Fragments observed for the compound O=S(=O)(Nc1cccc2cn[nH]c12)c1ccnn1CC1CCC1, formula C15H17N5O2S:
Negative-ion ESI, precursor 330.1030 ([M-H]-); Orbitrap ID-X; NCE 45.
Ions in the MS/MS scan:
# s [>30%]
302.0697 302.0730 330.1048
# m [5-30%]
41.9980 67.0299 [C3H3N2-] 107.0614 [C6H7N2-] 130.9919 [C3H3N2O2S-] 132.0564 [C7H6N3-] 135.0928 [C8H11N2-] 171.0233 [C6H7N2O2S-] 197.0712 199.0529 199.0552 [C8H11N2O2S-] 238.1107 274.0661 330.1010
